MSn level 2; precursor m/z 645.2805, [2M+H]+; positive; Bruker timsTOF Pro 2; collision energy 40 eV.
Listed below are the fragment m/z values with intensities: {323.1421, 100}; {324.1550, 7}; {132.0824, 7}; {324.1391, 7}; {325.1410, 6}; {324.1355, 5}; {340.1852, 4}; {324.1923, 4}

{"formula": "C16H22N2O3S", "fragments": "323.1421 C16H23N2O3S+, 132.0824 C9H10N+", "smiles": "O=C(CS(=O)(=O)C1CCCC1)N1CCCC1c1ccncc1"}
